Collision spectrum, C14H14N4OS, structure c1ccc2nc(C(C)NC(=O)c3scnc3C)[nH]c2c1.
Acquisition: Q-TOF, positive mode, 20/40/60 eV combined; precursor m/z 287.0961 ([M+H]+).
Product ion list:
70.9959 : 3; 92.0499 : 16; 98.0064 : 6 C4H4NS+; 119.0609 : 5 C7H7N2+; 126.0013 : 22 C5H4NOS+; 145.0766 : 100 C9H9N2+; 287.0966 : 26 C14H15N4OS+
Collision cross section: 168.2
